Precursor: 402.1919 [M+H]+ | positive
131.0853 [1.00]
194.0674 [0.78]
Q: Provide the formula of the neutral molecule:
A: C23H23N5O2
Q: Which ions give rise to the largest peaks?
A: 194.0674 C7H8N5O2+, 131.0853 C10H11+
Q: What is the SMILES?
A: O=C(Cn1ncc2c(=O)[nH]cnc21)NC(CCCc1ccccc1)c1ccccc1
Q: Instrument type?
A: Orbitrap ID-X
Q: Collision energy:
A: 15% (normalized)
